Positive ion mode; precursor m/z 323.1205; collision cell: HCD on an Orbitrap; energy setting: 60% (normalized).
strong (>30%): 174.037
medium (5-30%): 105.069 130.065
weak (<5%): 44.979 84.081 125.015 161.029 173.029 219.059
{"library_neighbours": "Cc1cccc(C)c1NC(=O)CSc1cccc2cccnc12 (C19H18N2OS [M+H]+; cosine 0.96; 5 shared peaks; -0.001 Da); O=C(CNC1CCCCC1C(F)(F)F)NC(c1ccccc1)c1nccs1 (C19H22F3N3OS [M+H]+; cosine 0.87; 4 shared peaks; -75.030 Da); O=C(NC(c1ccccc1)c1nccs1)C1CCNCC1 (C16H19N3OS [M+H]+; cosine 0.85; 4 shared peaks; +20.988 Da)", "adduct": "[M+H]+", "formula": "C19H18N2OS", "fragments": "174.037 C10H8NS+, 130.065 C9H8N+, 105.069 C8H9+", "smiles": "c1cccc2c1CCN2C(=O)CSc1cn(C)c2ccccc12"}
